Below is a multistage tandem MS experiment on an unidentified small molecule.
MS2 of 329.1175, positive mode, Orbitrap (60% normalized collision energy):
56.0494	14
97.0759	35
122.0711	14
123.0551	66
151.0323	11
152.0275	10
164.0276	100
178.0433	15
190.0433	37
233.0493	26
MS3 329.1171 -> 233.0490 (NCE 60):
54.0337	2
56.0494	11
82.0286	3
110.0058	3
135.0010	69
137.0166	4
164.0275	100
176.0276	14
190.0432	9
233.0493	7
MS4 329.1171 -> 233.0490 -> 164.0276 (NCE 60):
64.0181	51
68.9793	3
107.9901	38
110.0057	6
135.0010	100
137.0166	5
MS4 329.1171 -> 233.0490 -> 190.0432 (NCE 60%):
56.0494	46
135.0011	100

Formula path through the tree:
C15H17N6OS+ -(C5H8N2)-> C10H9N4OS+ -(C3H3NO)-> C7H6N3S+
C15H17N6OS+ -(C5H8N2)-> C10H9N4OS+ -(CHNO)-> C9H8N3S+
adduct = [M+H]+
formula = C15H16N6OS
smiles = Cc1cc(C(=O)NC2CN(c3ncnc4ccsc34)C2)n(C)n1
